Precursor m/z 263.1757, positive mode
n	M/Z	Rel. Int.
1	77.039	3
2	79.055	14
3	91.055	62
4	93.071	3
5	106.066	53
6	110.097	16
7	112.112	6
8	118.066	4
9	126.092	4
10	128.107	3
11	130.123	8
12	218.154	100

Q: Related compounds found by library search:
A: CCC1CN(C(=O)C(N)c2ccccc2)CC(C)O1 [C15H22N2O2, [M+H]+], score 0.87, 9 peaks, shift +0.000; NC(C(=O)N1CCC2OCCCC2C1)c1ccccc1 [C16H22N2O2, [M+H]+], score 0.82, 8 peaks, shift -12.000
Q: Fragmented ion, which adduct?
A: [M+H]+
Q: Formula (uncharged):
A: C15H22N2O2
Q: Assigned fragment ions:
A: 218.154 C14H20NO+, 110.097 C7H12N+, 106.066 C7H8N+, 91.055 C7H7+, 79.055 C6H7+
Q: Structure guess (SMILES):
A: CC(O)C1CCN(C(=O)C(N)c2ccccc2)CC1
Q: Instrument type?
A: Bruker timsTOF Pro 2
Q: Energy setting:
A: 40 eV
Q: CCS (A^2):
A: 161.6
